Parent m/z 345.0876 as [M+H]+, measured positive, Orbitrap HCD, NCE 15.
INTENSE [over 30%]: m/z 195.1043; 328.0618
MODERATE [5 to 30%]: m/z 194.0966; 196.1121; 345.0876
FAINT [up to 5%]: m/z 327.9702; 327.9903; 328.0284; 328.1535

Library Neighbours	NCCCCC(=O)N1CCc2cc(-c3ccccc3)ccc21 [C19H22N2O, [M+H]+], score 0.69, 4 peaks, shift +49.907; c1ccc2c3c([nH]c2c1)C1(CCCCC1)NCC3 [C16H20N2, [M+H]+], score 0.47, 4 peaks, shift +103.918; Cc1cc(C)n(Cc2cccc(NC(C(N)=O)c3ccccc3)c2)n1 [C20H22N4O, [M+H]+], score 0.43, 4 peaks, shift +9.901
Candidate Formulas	C12H19ClF6S (+0.9 ppm), C15H15F3N2O2S (-0.9 ppm), C12H13F5N2O4 (+2.3 ppm); 56 CHNOPSFCl formulas within 5 ppm
Formula	C15H15F3N2O2S
Precursor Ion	C15H16F3N2O2S+
Smiles	NC(c1ccccc1)C(NS(=O)(=O)C(F)(F)F)c1ccccc1
